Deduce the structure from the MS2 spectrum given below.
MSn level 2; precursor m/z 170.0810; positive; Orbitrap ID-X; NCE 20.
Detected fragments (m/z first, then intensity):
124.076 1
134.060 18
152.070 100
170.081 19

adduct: [M+H]+
neutral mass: 169.0739
precursor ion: C8H12NO3+
fragments: 152.070 C8H10NO2+, 134.060 C8H8NO+
neutral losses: H2O (water) to 152.070; H4O2 (two waters) to 134.060
formula: C8H11NO3
rdbe: 4
class: Pyridoxines
np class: Alkaloids > Nicotinic acid alkaloids
groups: alcohol; pyridine
smiles: Cc1ncc(CO)c(CO)c1O
name: pyridoxine
